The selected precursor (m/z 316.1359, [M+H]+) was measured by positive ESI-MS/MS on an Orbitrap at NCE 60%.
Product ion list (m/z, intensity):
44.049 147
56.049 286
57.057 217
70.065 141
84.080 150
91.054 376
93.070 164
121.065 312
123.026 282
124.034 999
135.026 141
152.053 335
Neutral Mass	315.1293
Precursor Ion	C18H22NO2S+
Fragments	152.053 C8H10NS+, 124.034 C7H8S+, 91.054 C7H7+
Diagnostic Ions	84.080 = tetrahydropyridinium (piperidine type)
Formula	C18H21NO2S
Rdbe	9
Groups	amide; benzene ring; piperidine; thiophene
Smiles	Cc1ccccc1OCC(=O)N1CCC(c2ccsc2)CC1
